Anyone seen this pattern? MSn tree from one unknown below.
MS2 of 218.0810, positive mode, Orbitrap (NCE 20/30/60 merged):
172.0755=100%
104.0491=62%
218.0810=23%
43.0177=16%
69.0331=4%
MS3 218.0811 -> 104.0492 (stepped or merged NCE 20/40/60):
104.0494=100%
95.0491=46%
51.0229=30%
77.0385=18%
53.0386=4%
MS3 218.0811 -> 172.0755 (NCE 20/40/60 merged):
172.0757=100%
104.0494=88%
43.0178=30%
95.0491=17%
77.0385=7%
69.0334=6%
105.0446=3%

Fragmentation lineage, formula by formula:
C12H12NO3+ -(CH2O2)-> C11H10NO+
- Name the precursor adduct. [M+H]+
- Neutral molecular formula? C12H11NO3
- Top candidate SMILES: Cc1oc(-c2ccccc2)nc1CC(=O)O
- Title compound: 2-(5-methyl-2-phenyl-1,3-oxazol-4-yl)acetic acid
